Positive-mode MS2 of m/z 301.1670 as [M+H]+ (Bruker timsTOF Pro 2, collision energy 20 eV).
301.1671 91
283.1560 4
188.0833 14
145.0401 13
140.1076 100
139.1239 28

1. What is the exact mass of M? 300.1586
2. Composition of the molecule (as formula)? C16H20N4O2
3. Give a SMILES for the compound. O=C(NCCN1CCCCCC1=O)c1cccc2cn[nH]c12
